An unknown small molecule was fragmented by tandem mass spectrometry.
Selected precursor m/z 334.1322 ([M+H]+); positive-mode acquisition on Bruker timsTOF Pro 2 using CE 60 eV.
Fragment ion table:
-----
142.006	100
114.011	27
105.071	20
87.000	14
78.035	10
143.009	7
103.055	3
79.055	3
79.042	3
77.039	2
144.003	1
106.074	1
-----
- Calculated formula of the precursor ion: C17H21ClN3O2+
- What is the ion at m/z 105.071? C8H9+
- Mass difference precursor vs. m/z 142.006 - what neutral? C11H16N2O
- What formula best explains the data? C17H20ClN3O2
- RDBE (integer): 9
- Proposed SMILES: CC(NC(=O)c1cc(Cl)cn1C)C(=O)NCCc1ccccc1
